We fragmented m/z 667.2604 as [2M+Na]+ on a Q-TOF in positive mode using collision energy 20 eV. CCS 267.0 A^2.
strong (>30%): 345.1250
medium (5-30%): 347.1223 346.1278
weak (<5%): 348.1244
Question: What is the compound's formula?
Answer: C16H22N2O3S
